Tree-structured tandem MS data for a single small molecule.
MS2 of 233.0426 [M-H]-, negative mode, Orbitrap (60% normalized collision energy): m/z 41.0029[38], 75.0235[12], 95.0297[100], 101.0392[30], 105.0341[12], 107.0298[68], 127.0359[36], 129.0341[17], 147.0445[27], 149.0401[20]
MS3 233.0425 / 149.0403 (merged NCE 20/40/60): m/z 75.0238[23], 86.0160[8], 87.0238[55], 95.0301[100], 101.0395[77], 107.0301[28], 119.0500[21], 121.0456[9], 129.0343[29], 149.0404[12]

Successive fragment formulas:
C10H8F3O3-, minus CH2F2O2 gives C9H6FO-
1. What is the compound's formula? C10H9F3O3
2. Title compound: 2-hydroxy-2-[3-(trifluoromethyl)phenyl]propanoic acid
3. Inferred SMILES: CC(O)(C(=O)O)c1cccc(C(F)(F)F)c1
